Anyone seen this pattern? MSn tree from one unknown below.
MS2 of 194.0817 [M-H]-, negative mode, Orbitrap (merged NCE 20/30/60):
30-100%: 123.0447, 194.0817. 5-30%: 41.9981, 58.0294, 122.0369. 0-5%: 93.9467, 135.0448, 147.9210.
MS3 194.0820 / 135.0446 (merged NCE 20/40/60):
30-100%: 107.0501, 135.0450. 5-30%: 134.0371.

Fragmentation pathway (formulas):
C10H12NO3-, minus C2H5NO gives C8H7O2-
{"formula": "C10H13NO3", "np_class": "Alkaloids / Tyrosine alkaloids", "name": "N-Acetyldopamine", "smiles": "CC(=O)NCCc1ccc(O)c(O)c1"}
